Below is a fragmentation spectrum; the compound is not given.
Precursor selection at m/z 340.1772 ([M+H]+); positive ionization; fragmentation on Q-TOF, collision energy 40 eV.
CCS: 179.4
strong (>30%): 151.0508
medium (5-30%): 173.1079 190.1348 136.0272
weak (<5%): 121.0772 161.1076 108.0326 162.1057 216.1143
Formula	C18H21N5O2
Smiles	N1(C(=O)Nc2cncc(OC)c2)Cc2cccnc2N2CCCC2C1
